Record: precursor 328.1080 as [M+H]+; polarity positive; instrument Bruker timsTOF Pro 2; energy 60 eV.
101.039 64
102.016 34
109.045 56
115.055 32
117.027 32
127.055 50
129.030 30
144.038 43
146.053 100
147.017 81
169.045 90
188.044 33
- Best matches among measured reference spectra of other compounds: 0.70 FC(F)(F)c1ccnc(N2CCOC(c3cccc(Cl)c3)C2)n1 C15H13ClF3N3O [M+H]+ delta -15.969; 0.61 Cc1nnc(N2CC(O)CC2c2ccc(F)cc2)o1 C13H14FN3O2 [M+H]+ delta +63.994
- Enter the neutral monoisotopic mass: 327.0995
- Molecular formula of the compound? C15H13F4N3O
- Which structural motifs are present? benzene ring, morpholine, pyrimidine, trifluoromethyl, aryl fluoride
- Molecular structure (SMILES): Fc1ccc(C2CN(c3nccc(C(F)(F)F)n3)CCO2)cc1
